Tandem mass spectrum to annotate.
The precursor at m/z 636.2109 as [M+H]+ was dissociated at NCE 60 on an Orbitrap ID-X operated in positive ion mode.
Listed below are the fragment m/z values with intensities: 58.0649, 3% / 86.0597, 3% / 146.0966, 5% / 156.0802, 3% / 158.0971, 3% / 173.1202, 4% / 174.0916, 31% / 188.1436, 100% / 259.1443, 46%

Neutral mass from [M+H]+: 636.2109 - 1.0073 = 635.2036 Da.
5 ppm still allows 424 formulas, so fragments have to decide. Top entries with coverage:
C22H33N7O15 +0.3 ppm, 100%
C33H34ClN3O8 +0.3 ppm, 100%
C28H31F2N5O10 -0.4 ppm, 100%
C29H32F3N5O6S +1.7 ppm, 100%
The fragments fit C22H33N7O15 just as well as C29H32F3N5O6S, but the true formula is C29H32F3N5O6S (+1.7 ppm, RDBE 15).
Working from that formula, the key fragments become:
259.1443 C15H19N2O2+, loss of C14H14F3N3O4S
188.1436 C13H18N+, loss of C16H15F3N4O6S
174.0916 C11H12NO+, loss of C18H21F3N4O5S
146.0966 C10H12N+, loss of C19H21F3N4O6S
The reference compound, Cc1cc(N2C(=O)NC(=O)C2(C)C)cc(C)c1CCS(=O)(=O)N1CCC2(CC1)N=C(c1ccc(OC(F)(F)F)cc1)NC2=O, has the formula C29H32F3N5O6S.
